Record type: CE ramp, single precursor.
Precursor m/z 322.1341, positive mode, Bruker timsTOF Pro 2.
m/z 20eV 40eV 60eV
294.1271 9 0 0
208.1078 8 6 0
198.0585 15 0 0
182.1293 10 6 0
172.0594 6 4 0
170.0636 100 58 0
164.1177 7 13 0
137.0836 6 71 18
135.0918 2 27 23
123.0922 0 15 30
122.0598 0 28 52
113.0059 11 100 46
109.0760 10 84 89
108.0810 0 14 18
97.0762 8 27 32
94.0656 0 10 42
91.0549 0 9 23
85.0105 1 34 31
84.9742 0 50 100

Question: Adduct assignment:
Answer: [M+H]+
Question: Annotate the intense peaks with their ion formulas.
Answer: 164.1177 C9H14N3+; 135.0918 C8H11N2+; 123.0922 C7H11N2+; 122.0598 C7H8NO+; 109.0760 C6H9N2+; 97.0762 C5H9N2+; 94.0656 C6H8N+
Question: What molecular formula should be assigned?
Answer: C14H19N5O2S
Question: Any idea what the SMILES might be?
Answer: CCc1nnsc1C(=O)NC1CCOC1c1cnn(C)c1C
Question: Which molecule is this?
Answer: N-[(2R,3S)-2-(1,5-dimethyl-1H-pyrazol-4-yl)oxolan-3-yl]-4-ethyl-1,2,3-thiadiazole-5-carboxamide
